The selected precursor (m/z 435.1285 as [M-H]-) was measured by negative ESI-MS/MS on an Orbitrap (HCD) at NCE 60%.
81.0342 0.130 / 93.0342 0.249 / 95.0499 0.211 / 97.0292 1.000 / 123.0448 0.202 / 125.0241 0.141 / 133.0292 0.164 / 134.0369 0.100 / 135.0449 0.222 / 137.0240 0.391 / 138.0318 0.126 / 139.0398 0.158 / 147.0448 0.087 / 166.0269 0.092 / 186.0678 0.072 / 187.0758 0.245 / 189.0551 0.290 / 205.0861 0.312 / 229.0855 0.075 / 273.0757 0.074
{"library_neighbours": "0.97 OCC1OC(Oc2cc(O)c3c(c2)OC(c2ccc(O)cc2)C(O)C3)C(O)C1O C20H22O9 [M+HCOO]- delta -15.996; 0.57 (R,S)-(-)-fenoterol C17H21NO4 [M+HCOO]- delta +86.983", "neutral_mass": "436.1369", "candidate_formulas": "C17H28F4O4S2 (-1.7 ppm), C21H24O10 (-2.7 ppm), C21H20F4N4S (+3.0 ppm); 132 CHNOPSFCl formulas within 5 ppm", "formula": "C21H24O10", "precursor_ion": "C21H23O10-", "fragments": "189.0551 C11H9O3-, 187.0758 C12H11O2-, 137.0240 C7H5O3-, 135.0449 C8H7O2-, 123.0448 C7H7O2-, 97.0292 C5H5O2-, 95.0499 C6H7O-, 93.0342 C6H5O-", "class": "Flavonoid glycosides", "np_class": "Shikimates and Phenylpropanoids; Flavonoids; Flavan-3-ols", "smiles": "OCC1OC(Oc2cc(O)c3c(c2)OC(c2ccc(O)cc2)C(O)C3)C(O)C(O)C1O"}
